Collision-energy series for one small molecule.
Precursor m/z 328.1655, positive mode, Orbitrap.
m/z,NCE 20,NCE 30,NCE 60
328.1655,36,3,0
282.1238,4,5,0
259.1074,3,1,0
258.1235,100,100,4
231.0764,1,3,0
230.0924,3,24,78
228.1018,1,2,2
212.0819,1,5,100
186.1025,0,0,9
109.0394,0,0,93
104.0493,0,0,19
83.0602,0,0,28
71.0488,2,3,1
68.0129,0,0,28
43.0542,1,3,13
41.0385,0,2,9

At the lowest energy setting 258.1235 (C14H16N3O2+) is the base peak; at the highest, 212.0819 (C12H10N3O+) is.
What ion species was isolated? [M+H]+
Based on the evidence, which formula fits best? C18H21N3O3
Annotation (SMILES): O(CC)C(=O)c1c(C)nc(-c2ccccc2)nc1NC(=O)C(C)C
